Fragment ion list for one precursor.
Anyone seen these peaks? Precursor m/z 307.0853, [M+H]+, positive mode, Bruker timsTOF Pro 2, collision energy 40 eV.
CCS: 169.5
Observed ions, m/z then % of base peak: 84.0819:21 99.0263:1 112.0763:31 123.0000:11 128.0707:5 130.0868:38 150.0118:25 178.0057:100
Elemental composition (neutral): C15H15ClN2O3. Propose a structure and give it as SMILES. O=C(O)C1CCCN(C(=O)c2cc3cc(Cl)ccc3[nH]2)C1.
